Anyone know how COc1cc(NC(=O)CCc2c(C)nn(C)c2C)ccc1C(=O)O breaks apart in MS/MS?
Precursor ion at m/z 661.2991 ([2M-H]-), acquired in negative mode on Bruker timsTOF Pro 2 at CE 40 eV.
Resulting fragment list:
Product m/z intensity   Annotation
122.0614    9           C7H8NO-
163.0879    19          C9H11N2O-
286.1566    73          C16H20N3O2-
330.1458    100         C17H20N3O4-
Collision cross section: 256.2
